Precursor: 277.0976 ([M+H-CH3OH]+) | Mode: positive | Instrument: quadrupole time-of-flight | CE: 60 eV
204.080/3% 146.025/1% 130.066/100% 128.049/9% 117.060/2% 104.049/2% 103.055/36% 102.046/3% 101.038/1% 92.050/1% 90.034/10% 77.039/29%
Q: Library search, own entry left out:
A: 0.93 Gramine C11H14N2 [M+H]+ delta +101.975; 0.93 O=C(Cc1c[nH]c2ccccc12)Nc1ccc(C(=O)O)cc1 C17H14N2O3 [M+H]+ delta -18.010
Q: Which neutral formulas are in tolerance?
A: C18H16N2O3 (+1.4 ppm), C8H14F2N8O3 (+2.7 ppm), C12H17N6O2P (+4.8 ppm), C11H21FN4OS2 (+8.0 ppm); 44 CHNOPSFCl formulas within 10 ppm
Q: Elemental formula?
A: C18H16N2O3
Q: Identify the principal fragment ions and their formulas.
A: 130.066 C9H8N+, 90.034 C6H4N+, 77.039 C6H5+
Q: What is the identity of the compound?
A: methyl 2-[2-(1H-indol-3-yl)acetamido]benzoate
Q: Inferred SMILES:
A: COC(=O)c1ccccc1NC(=O)Cc1c[nH]c2ccccc12
